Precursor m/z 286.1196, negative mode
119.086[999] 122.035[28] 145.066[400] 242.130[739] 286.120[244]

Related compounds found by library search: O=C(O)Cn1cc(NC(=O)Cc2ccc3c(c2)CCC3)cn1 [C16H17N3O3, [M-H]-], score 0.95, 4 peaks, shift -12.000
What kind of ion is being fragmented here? [M-H]-
Predicted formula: C15H17N3O3
Rings/DBs: 9
Structural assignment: Cc1cc(C)cc(CC(=O)Nc2cnn(CC(=O)O)c2)c1
Instrument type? Bruker timsTOF Pro 2
Collision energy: 20 eV
Collision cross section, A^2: 169.2
